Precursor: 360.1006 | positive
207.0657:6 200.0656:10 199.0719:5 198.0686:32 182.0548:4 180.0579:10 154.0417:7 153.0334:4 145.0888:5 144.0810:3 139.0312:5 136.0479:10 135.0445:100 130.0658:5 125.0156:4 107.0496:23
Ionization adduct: [M+H]+
Elemental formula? C19H18ClNO4
Interpreted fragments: 198.0686 C10H13ClNO+; 180.0579 C10H11ClN+; 154.0417 C8H9ClN+; 135.0445 C8H7O2+; 107.0496 C7H7O+
Seeing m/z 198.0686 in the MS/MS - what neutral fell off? C9H6O3
Structurally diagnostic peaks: 125.0156 = chlorobenzyl
Please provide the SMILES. C1COC(c2cccc(Cl)c2)CN1C(=O)Cc1ccc(C(=O)O)cc1
Proper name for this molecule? 4-{2-[2-(3-chlorophenyl)morpholin-4-yl]-2-oxoethyl}benzoic acid
MS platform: Bruker timsTOF Pro 2
Collision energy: 40 eV
CCS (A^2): 190.9
